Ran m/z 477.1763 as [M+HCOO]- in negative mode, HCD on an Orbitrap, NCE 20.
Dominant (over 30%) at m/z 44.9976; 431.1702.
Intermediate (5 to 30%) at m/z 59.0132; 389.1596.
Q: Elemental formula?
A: C23H28O8
Q: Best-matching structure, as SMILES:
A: COC(=O)C1CC(OC(C)=O)C(=O)C2C1(C)CCC1C(=O)OC(c3ccoc3)CC12C
Q: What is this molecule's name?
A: Salvinorin A
